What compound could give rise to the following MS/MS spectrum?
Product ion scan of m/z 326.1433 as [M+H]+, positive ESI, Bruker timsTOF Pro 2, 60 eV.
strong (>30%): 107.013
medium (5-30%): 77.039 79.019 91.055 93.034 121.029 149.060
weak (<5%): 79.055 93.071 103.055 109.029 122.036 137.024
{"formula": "C16H23NO4S", "smiles": "C(NS(=O)(=O)c1ccc2c(c1)OCCCO2)C1CCCCC1", "name": "N-(cyclohexylmethyl)-3,4-dihydro-2H-1,5-benzodioxepine-7-sulfonamide"}
